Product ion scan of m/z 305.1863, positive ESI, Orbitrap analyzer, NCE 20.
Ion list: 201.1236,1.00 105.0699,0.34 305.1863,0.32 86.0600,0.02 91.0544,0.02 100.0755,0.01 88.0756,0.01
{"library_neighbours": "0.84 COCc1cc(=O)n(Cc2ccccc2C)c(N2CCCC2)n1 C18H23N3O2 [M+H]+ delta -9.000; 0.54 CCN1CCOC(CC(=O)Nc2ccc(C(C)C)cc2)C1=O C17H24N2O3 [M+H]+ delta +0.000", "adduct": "[M+H]+", "formula": "C17H24N2O3", "fragments": "201.1236 C9H17N2O3+, 105.0699 C8H9+", "rdbe": "7", "smiles": "CC(c1ccccc1)N1CCOC(C(=O)N2CCOCC2)C1"}
